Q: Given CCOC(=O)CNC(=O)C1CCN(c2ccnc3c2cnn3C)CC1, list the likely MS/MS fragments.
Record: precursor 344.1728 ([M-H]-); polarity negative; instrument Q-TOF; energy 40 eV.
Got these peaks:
Peak m/z	I	Ion
298.132	10	C15H16N5O2-
270.138	3	C14H16N5O-
254.142	5	C14H16N5-
241.112	4
215.130	59	C12H15N4-
213.116	4	C12H13N4-
173.084	10	C9H9N4-
161.083	2	C8H9N4-
147.067	100	C7H7N4-
138.056	19	C7H8NO2-
132.057	4	C7H6N3-
132.044	5
110.060	2	C6H8NO-
74.024	3	C2H4NO2-
